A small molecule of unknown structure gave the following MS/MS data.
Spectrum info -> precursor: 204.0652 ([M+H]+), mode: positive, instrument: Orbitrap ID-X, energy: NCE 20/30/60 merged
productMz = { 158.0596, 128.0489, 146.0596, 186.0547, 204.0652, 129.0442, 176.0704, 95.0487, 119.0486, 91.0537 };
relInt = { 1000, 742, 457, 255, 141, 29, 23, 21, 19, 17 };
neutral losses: H2O (water) to 186.0547, CH2O2 (formic acid (or H2O + CO)) to 158.0596
formula: C11H9NO3
groups: carboxylic acid; benzene ring; pyridine
smiles: O=C(O)Cn1ccc2ccccc2c1=O
name: 2-(1-OXOISOQUINOLIN-2(1H)-YL)ACETIC ACID
